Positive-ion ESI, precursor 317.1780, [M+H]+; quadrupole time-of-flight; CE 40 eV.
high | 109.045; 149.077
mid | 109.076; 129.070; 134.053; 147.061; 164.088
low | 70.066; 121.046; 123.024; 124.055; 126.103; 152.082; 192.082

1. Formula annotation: C17H21FN4O
2. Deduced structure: Cn1cc(CCNC(=O)N2CCCC2c2ccc(F)cc2)cn1
